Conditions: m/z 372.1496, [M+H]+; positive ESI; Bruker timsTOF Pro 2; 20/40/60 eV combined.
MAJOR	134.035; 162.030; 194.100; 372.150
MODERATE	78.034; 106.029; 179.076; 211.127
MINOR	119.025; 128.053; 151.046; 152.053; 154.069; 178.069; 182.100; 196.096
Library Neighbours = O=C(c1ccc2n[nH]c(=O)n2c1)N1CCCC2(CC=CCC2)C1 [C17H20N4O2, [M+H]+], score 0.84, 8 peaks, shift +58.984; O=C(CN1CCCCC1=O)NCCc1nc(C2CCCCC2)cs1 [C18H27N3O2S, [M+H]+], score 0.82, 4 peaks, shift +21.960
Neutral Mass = 371.1416
Candidate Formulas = C18H21N5O2S (+2.0 ppm), C10H17F4N9O2 (-4.9 ppm), C15H31ClNO3PS (-7.4 ppm), C15H17N9O3 (-8.4 ppm); 82 CHNOPSFCl formulas within 10 ppm
Formula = C18H21N5O2S
Precursor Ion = C18H22N5O2S+
Fragments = 211.127 C11H19N2S+; 194.100 C11H16NS+; 182.100 C10H16NS+; 179.076 C10H13NS+; 178.069 C10H12NS+; 162.030 C7H4N3O2+; 134.035 C6H4N3O+; 78.034 C5H4N+
Smiles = CC(C)c1csc(C2CCCN(C(=O)c3ccc4n[nH]c(=O)n4c3)C2)n1
